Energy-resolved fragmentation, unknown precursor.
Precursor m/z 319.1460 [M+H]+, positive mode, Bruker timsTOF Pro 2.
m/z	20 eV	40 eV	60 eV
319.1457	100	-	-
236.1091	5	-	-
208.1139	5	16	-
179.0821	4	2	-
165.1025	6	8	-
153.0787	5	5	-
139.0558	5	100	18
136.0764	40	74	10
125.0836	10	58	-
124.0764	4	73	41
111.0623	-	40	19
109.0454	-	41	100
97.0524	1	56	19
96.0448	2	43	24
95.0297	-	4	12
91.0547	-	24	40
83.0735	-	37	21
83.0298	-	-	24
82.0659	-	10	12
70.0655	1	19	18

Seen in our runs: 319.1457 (C17H20FN2O3+) tops the low-energy scan, 109.0454 (C7H6F+) tops the high-energy scan.
formula: C17H19FN2O3
smiles: Cc1ccc(F)c(OCC(=O)N2CCCC2c2cc(C)no2)c1
